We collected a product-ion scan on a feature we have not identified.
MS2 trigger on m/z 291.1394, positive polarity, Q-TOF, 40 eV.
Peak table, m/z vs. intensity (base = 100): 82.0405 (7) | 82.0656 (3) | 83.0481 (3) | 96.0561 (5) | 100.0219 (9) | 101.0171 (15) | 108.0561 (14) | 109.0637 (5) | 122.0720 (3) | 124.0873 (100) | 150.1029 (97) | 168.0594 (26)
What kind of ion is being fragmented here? [M+H]+
Suggest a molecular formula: C13H18N6S
Give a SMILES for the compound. C(C)(Nc1nc(C2CC2)ns1)c1nnc2n1CCCC2
